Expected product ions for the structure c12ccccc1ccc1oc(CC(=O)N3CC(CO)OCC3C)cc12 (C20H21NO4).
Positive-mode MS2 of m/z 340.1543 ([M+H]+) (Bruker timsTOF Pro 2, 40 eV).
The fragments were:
intense [>30%]: 181.0653. moderate [5-30%]: 132.1025; 152.0621; 153.0701. faint [<5%]: 88.0763; 209.0594.
Collision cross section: 175.1
